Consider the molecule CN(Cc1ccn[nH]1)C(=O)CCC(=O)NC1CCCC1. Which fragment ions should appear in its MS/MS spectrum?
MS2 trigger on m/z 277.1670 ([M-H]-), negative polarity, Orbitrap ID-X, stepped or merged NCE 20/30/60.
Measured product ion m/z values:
[84.045 19]
[110.072 7]
[112.040 54]
[138.092 3]
[166.087 3]
[197.129 100]
[277.166 14]
